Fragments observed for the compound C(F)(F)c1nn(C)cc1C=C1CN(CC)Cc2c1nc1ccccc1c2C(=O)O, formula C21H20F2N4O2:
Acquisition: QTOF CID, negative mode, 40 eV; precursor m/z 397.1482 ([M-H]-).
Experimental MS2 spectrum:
91.031: 7 = C5H3N2-, 131.042: 10 = C5H5F2N2-, 193.078: 15, 221.108: 9 = C15H13N2-, 269.085: 14, 270.098: 7, 283.099: 6 = C18H11N4-, 303.105: 6 = C18H12FN4-, 323.112: 35 = C18H13F2N4-, 324.120: 30, 325.127: 13 = C18H15F2N4-, 353.160: 100 = C20H19F2N4-
Ion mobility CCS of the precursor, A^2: 203.2
